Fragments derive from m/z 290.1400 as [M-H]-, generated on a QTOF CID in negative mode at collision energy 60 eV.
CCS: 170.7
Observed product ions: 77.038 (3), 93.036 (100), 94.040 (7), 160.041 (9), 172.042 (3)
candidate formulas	C16H21NO4 (+0.7 ppm), C9H18FN7O3 (+6.0 ppm), C14H26FNS2 (-6.2 ppm), C6H20ClF2N9 (-8.8 ppm); 17 CHNOPSFCl formulas within 10 ppm
formula	C16H21NO4
fragments	160.041 C9H6NO2-, 93.036 C6H5O-
groups	carboxylic acid; amide; methoxy; benzene ring; piperidine
smiles	c1cccc(C(=O)N2CCCCC2CCC(=O)O)c1OC
